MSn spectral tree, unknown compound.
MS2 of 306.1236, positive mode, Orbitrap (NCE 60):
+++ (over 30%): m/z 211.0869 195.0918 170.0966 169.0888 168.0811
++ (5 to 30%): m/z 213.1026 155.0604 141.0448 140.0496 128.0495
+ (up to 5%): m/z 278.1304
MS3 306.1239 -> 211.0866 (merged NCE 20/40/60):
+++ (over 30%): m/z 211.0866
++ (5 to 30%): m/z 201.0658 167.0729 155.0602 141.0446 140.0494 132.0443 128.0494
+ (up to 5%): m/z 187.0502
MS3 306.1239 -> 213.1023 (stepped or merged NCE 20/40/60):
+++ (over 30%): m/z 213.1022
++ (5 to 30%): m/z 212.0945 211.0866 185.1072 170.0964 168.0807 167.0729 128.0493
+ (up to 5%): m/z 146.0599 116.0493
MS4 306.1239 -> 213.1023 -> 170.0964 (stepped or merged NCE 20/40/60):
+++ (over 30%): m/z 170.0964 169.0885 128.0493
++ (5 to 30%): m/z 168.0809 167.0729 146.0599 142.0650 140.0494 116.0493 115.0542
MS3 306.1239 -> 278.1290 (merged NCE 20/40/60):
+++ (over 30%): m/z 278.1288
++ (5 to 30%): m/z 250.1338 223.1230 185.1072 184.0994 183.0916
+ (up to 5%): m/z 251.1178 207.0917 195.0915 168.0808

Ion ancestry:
C18H16N3O2+ -(C5H5NO)-> C13H11N2O+
C18H16N3O2+ -(C5H3NO)-> C13H13N2O+ -(CHNO)-> C12H12N+
C18H16N3O2+ -(CO)-> C17H16N3O+
Adduct: [M+H]+
Formula: C18H15N3O2
Smiles: O=C(NN=Cc1ccoc1)c1cc(C2CC2)nc2ccccc12
